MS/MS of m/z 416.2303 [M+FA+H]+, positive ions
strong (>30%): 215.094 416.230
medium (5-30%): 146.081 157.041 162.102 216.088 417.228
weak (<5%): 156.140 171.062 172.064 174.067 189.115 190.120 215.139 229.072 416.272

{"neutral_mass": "369.2165", "candidate_formulas": "C19H32ClN3O2 (-2.1 ppm), C12H29ClFN9O (+2.1 ppm), C20H27N5O2 (+2.9 ppm), C14H32FN5O3S (-9.3 ppm), C18H26F3N5 (+9.5 ppm); 33 CHNOPSFCl formulas within 10 ppm", "formula": "C20H27N5O2", "fragments": "216.088 C10H10N5O+; 215.094 C11H11N4O+; 174.067 C9H8N3O+; 162.102 C9H12N3+; 157.041 C9H5N2O+; 156.140 C9H18NO+", "smiles": "n1(-c2ccc(NC(=O)N3CCCC4(CCOCC4)C3)cn2)nc(C)cc1C", "instrument": "Bruker timsTOF Pro 2", "collision_energy": "20/40/60 eV combined", "ccs": "212.6"}
